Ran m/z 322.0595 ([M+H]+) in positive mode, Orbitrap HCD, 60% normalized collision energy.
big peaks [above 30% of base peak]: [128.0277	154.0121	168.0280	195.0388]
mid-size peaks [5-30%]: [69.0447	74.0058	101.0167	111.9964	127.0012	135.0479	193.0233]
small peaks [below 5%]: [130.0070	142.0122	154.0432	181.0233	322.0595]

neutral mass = 321.0518
precursor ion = C13H13FN5S2+
fragments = 195.0388 C9H8FN2S+; 193.0233 C9H6FN2S+; 154.0121 C7H5FNS+; 128.0277 C4H6N3S+; 111.9964 C3H2N3S+
formula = C13H12FN5S2
rdbe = 10
groups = aniline nitrogen, benzene ring, piperazine, thiazole, aryl fluoride
smiles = Fc1ccc2nc(N3CCN(c4cnsn4)CC3)sc2c1
name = 6-fluoro-2-[4-(1,2,5-thiadiazol-3-yl)piperazin-1-yl]-1,3-benzothiazole
